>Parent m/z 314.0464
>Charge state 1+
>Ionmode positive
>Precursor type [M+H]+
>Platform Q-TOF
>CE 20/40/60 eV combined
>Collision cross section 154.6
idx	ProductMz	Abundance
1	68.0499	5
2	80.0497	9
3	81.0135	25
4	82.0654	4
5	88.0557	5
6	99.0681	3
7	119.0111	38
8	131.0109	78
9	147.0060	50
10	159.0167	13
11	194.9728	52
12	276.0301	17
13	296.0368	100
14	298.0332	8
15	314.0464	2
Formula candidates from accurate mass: C17H12FNS2 (-1.3 ppm), C11H11F4NO3S (-1.4 ppm), C13H9F2NO6 (-2.1 ppm), C9H5F6N5O (-2.3 ppm); 73 CHNOPSFCl formulas within 10 ppm. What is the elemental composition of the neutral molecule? C11H11F4NO3S. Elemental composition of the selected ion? C11H12F4NO3S+. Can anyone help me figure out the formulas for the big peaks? 296.0368 C11H10F4NO2S+, 276.0301 C11H9F3NO2S+, 81.0135 C5H2F+. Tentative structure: O=S(=O)(c1cc(F)c(F)cc1F)N1CC(F)CC1CO.
